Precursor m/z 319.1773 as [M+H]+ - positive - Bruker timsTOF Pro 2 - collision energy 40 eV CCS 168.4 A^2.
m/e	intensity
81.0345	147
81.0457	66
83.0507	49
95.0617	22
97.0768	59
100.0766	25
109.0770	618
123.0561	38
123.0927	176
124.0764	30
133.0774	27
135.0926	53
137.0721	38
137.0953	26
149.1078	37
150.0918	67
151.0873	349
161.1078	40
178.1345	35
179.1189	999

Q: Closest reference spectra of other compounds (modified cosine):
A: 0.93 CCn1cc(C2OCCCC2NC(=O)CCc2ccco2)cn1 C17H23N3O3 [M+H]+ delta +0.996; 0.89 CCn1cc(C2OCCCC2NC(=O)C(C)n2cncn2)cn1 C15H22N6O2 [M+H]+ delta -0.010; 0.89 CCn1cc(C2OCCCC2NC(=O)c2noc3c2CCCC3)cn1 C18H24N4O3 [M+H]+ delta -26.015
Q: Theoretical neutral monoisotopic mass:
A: 318.1692
Q: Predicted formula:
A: C16H22N4O3
Q: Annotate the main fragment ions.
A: 179.1189 C10H15N2O+, 151.0873 C8H11N2O+, 150.0918 C9H12NO+, 123.0927 C7H11N2+, 109.0770 C6H9N2+, 97.0768 C5H9N2+, 81.0457 C4H5N2+, 81.0345 C5H5O+
Q: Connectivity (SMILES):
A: CCn1cc(C2OCCCC2NC(=O)NCc2ccco2)cn1
